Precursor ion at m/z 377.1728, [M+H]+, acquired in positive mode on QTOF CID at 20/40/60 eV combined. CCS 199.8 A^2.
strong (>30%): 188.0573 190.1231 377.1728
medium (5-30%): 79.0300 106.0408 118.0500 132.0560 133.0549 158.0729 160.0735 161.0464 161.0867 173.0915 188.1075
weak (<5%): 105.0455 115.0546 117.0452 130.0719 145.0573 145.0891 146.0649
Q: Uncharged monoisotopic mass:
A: 376.1648
Q: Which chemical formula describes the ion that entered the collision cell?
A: C20H21N6O2+
Q: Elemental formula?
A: C20H20N6O2
Q: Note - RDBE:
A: 14
Q: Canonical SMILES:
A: COc1ccc2c(c1)C1(CC1)CN(C(=O)Nc1cnn(-c3ncccn3)c1)C2
